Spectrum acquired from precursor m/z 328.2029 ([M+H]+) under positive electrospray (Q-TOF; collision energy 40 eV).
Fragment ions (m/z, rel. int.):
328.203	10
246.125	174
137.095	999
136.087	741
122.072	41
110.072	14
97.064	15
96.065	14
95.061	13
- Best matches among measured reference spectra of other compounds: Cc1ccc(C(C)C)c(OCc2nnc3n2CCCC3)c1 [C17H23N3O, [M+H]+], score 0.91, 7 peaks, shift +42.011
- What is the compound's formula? C19H25N3O2
- Putative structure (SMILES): c1cc(OC2CCCCC2)ccc1OCc1nnc2n1CCCC2
